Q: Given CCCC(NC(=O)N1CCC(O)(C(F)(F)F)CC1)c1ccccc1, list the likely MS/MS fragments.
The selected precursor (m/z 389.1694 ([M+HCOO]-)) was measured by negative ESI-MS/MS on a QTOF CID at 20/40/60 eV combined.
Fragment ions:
69.033 3 C4H5O-
98.060 9 C5H8NO-
168.064 17 C6H9F3NO-
174.091 11 C11H12NO-
191.118 39 C11H15N2O-
203.118 30 C12H15N2O-
273.160 100 C16H21N2O2-
343.165 53 C17H22F3N2O2-
CCS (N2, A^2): 196.4
